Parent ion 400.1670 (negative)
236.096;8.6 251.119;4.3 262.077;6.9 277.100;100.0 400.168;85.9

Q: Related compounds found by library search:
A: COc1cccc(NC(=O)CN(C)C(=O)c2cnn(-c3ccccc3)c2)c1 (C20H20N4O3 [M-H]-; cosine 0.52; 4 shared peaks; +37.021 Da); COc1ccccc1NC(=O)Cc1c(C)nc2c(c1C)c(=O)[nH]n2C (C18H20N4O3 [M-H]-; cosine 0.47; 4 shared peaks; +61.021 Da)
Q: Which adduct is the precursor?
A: [M-H]-
Q: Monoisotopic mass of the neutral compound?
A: 401.1739
Q: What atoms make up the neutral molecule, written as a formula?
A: C24H23N3O3
Q: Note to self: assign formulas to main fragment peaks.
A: 277.100 C17H13N2O2-, 262.077 C16H10N2O2-, 251.119 C16H15N2O-, 236.096 C15H12N2O-
Q: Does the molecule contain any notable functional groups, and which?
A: amide; methoxy; benzene ring; imidazole
Q: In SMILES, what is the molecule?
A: COc1ccc(Cc2nc3ccccc3n2CC(=O)Nc2ccccc2OC)cc1
Q: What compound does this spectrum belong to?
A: N-(2-methoxyphenyl)-2-{2-[(4-methoxyphenyl)methyl]-1H-1,3-benzodiazol-1-yl}acetamide
Q: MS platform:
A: Bruker timsTOF Pro 2
Q: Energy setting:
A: 20 eV
Q: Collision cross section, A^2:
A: 197.8
